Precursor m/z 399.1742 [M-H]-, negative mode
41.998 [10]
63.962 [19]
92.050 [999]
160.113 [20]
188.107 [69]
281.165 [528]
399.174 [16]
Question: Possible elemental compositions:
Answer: C22H28N2O3S (-1.5 ppm), C23H29O4P (+2.8 ppm), C16H33ClN2O5S (+4.0 ppm), C22H25FN2O4 (+4.1 ppm), C20H27F3N2OS (+4.6 ppm); 51 CHNOPSFCl formulas within 5 ppm
Question: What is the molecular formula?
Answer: C22H28N2O3S
Question: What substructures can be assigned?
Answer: sulfone; urea; benzene ring
Question: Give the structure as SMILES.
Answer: CC(C)(C)c1ccc(CN(C(=O)Nc2ccccc2)C2CCS(=O)(=O)C2)cc1
Question: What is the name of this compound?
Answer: 1-(4-tert-butylbenzyl)-1-(1,1-dioxidotetrahydrothiophen-3-yl)-3-phenylurea
Question: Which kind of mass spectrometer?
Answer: Orbitrap ID-X
Question: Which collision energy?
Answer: merged NCE 15/20/60
